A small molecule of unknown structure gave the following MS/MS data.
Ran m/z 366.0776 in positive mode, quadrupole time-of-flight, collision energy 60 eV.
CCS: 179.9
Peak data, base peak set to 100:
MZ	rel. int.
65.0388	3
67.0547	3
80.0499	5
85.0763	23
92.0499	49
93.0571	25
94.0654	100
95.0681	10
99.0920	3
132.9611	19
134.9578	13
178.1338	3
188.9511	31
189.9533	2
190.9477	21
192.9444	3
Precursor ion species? [M+H]+. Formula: C17H17Cl2N3O2. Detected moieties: amide; phenol; tertiary amine; benzene ring; pyridine; piperazine; aryl chloride. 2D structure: O=C(c1c(O)cc(Cl)cc1Cl)N1CCN(Cc2cccnc2)CC1.
